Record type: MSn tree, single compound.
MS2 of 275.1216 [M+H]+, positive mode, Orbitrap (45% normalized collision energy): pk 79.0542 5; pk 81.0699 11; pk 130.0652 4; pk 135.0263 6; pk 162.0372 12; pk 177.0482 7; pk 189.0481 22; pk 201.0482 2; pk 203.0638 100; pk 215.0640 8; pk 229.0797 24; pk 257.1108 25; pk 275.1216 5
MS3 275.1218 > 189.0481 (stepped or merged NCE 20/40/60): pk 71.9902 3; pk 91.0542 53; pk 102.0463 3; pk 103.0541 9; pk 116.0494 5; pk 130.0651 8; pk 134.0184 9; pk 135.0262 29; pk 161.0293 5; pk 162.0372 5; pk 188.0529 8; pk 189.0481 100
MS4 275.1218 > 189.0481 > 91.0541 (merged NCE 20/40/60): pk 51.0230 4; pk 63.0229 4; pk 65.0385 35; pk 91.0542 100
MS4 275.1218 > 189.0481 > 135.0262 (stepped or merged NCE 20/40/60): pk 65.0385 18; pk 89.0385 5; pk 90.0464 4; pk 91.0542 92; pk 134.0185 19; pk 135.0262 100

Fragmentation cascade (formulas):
C15H19N2OS+ -(C5H10O)-> C10H9N2S+ -(C2H2N2)-> C8H7S+
{"formula": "C15H18N2OS", "smiles": "s1c(-c2ccccc2)cnc1N1CCCC(O)CC1", "name": "1-(5-Phenyl-1,3-thiazol-2-yl)azepan-4-ol"}
